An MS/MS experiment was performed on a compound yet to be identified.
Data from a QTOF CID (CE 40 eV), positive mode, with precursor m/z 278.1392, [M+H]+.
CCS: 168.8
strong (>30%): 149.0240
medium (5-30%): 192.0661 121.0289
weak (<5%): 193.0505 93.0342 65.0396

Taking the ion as [M+H]+, the neutral mass is 278.1392 - 1.0073 = 277.1319 Da.
Mass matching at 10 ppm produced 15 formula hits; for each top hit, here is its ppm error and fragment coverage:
C8H19N7O2S -0.6 ppm, 100%
C15H19NO4 +1.9 ppm, 100%
C12H20FNO5 -2.3 ppm, 83%
C13H21F2NOS +2.6 ppm, 83%
C13H16FN5O -7.1 ppm, 99%
Tied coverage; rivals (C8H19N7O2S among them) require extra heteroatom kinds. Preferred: C15H19NO4, +1.9 ppm, RDBE 7.
Fragment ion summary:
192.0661 C10H10NO3+, loss of C5H10O
149.0240 C8H5O3+, loss of C7H15NO
121.0289 C7H5O2+, loss of C8H15NO2
65.0396 C5H5+, loss of C10H15NO4
These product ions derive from O=C(O)c1ccc(C(=O)NCCOC2CCCC2)cc1, molecular formula C15H19NO4.
